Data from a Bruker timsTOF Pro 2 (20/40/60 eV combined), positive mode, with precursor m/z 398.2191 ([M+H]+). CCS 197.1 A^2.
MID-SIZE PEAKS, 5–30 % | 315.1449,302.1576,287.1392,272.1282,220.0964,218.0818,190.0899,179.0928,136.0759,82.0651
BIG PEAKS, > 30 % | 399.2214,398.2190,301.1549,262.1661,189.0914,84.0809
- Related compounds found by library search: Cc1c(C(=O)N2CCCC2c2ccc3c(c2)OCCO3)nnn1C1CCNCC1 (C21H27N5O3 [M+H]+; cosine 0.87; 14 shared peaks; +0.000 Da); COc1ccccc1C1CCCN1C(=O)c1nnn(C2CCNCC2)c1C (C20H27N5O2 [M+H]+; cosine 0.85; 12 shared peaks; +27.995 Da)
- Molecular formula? C21H27N5O3
- Which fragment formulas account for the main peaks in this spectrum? 262.1661 C13H20N5O+; 189.0914 C12H13O2+; 84.0809 C5H10N+
- Which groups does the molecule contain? amide; secondary amine; benzene ring; piperidine; pyrrolidine
- Tentative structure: Cc1c(C(=O)N2CCCC2c2cccc3c2OCCO3)nnn1C1CCNCC1
